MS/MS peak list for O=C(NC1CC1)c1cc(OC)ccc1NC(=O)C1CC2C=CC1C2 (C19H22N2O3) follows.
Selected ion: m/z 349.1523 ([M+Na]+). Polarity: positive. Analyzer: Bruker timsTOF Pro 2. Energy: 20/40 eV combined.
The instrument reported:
283.0939	17
283.1041	100
283.1162	15
284.1018	8
284.1118	9
284.1207	13
349.1539	23
CCS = 187.0
